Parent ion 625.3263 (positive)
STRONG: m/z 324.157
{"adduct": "[2M+Na]+", "formula": "C18H23NO3", "instrument": "Bruker timsTOF Pro 2", "collision_energy": "40 eV", "ccs": "262.8"}
